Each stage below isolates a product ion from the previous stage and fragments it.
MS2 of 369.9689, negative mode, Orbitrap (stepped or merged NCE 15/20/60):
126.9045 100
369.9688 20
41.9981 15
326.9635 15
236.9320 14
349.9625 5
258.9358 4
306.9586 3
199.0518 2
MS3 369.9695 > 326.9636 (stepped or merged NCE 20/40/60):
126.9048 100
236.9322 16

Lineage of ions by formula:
C9H10FIN3O4- -(CHNO)-> C8H9FIN2O3-
Question: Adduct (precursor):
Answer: [M-H]-
Question: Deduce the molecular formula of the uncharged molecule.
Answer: C9H11FIN3O4
Question: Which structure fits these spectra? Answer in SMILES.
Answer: Nc1nc(=O)n(C2OC(CO)C(O)C2F)cc1I
Question: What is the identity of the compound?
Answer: Fiacitabine
